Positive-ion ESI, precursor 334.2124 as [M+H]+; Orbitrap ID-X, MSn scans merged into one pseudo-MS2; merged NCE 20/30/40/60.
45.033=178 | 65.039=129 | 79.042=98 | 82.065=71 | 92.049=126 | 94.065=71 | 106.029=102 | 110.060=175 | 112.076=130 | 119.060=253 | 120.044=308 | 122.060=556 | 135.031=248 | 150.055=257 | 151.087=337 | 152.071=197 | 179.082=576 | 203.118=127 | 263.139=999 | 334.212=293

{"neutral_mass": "333.2052", "candidate_formulas": "C16H29F2N3S (+0.3 ppm), C18H27N3O3 (-0.4 ppm), C11H27N9OS (-2.4 ppm), C15H28FN3O4 (-3.8 ppm), C18H30ClF2N (+4.9 ppm); 9 CHNOPSFCl formulas within 5 ppm", "formula": "C18H27N3O3", "fragments": "263.139 C14H19N2O3+; 179.082 C9H11N2O2+; 151.087 C8H11N2O+; 122.060 C7H8NO+; 120.044 C7H6NO+", "smiles": "COC(=O)C(c1cccnc1)N1CCC(CO)(NCC2CC2)CC1"}
